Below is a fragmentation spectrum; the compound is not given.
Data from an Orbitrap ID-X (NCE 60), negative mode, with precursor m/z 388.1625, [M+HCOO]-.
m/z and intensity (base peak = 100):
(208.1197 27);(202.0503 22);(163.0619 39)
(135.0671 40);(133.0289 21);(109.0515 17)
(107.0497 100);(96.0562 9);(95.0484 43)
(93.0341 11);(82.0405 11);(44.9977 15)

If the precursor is [M+HCOO]-, then M = 388.1625 - 44.9982 = 343.1643 Da.
The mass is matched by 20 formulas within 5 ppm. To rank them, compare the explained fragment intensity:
C15H23F2N5S +0.2 ppm, 100%
C17H21N5O3 -0.4 ppm, 100%
C12H22ClN9O +2.1 ppm, 100%
Tie-break: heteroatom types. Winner C17H21N5O3 (-0.4 ppm, RDBE 10); runner-up C15H23F2N5S needs more element kinds.
Diagnostic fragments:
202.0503 C11H8NO3-, loss of C7H14N4O2
163.0619 C7H7N4O-, loss of C11H15NO4
135.0671 C6H7N4-, loss of C12H15NO5
133.0289 C8H5O2-, loss of C10H17N5O3
109.0515 C4H5N4-, loss of C14H17NO5
107.0497 C7H7O-, loss of C11H15N5O4
95.0484 C4H5N3-, loss of C14H17N2O5
Structural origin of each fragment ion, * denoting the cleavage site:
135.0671 *C1Cn2c(C)nnc2CN1*
133.0289 *C(=O)Cc1cccc(O)c1
107.0497 *Cc1cccc(O)c1
ID: Cc1nnc2n1CC(C(=O)N(C)C)N(C(=O)Cc1cccc(O)c1)C2  FORMULA: C17H21N5O3
